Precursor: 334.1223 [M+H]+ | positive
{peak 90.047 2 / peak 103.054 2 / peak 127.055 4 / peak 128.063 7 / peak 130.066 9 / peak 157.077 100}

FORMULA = C16H19N3O3S
PRECURSOR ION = C16H20N3O3S+
FRAGMENTS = 157.077 C10H9N2+
SMILES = CC(C(=O)NC1CC1)S(=O)(=O)Cc1ccc(-n2cccn2)cc1
INSTRUMENT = Bruker timsTOF Pro 2
COLLISION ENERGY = 40 eV
CCS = 168.7
